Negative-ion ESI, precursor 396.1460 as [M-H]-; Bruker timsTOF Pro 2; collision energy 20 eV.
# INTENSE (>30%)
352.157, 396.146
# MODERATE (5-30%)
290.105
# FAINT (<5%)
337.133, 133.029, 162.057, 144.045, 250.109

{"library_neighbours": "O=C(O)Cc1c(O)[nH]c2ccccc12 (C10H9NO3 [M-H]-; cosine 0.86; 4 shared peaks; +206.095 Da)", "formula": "C22H23NO6", "rdbe": "12", "smiles": "COc1cc2c(cc1OC)C(CC(=O)O)N(C(=O)C1Cc3ccccc3O1)CC2", "name": "2-[2-(2,3-dihydro-1-benzofuran-2-carbonyl)-6,7-dimethoxy-1,2,3,4-tetrahydroisoquinolin-1-yl]acetic acid"}
